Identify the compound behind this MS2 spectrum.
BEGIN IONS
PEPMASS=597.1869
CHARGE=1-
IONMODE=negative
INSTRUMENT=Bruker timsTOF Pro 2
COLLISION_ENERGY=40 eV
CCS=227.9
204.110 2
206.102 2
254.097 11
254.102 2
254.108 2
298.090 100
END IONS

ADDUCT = [2M-H]-
NEUTRAL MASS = 299.0969
PRECURSOR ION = C28H29F4N2O8-
FRAGMENTS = 298.090 C14H14F2NO4-
FORMULA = C14H15F2NO4
RDBE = 7
GROUPS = carboxylic acid; amide; benzene ring; piperidine
SMILES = C(=O)(O)C1CCN(C(=O)c2cccc(OC(F)F)c2)CC1
